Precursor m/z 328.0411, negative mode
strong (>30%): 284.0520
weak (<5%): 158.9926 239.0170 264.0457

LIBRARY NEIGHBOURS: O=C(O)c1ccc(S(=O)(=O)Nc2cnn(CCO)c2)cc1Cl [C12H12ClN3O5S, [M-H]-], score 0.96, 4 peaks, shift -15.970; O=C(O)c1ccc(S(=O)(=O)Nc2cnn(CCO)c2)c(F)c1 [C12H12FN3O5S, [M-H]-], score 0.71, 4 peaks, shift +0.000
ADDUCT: [M-H]-
NEUTRAL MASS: 329.0482
FORMULA: C12H12FN3O5S
FRAGMENTS: 284.0520 C11H11FN3O3S-, 158.9926 C6H4FO2S-
NEUTRAL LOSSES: CO2 (carbon dioxide) to 284.0520
SMILES: O=C(O)c1ccc(S(=O)(=O)Nc2cnn(CCO)c2)cc1F
INSTRUMENT: Bruker timsTOF Pro 2
COLLISION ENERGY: 20 eV
CCS: 160.6
